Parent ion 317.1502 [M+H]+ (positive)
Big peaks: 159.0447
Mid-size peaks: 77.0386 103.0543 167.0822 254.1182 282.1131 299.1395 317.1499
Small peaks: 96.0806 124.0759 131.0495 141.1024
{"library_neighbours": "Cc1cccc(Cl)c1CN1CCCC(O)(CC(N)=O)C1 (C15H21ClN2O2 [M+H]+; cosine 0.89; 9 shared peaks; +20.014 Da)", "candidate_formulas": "C10H26ClN4O3P (-0.6 ppm), C10H17F5N6 (-1.8 ppm), C17H20N2O4 (+1.9 ppm), C16H23F2O2P (+8.1 ppm), C10H25FN4O2S2 (+8.3 ppm); 46 CHNOPSFCl formulas within 10 ppm", "formula": "C17H20N2O4", "precursor_ion": "C17H21N2O4+", "fragments": "299.1395 C17H19N2O3+; 282.1131 C17H16NO3+; 159.0447 C10H7O2+; 103.0543 C8H7+; 77.0386 C6H5+", "neutral_losses": "H2O (water) to 299.1395", "rdbe": "9", "smiles": "Cc1c(C(=O)N2CCCC(O)(CC(N)=O)C2)oc2ccccc12", "instrument": "Bruker timsTOF Pro 2", "collision_energy": "stepped 20/40/60 eV", "ccs": "172.6"}
